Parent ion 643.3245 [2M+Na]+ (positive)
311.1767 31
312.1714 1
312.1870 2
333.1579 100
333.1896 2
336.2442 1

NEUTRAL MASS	310.1681
FORMULA	C19H22N2O2
PRECURSOR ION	C38H44N4NaO4+
INSTRUMENT	Bruker timsTOF Pro 2
COLLISION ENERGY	20 eV
CCS	251.8
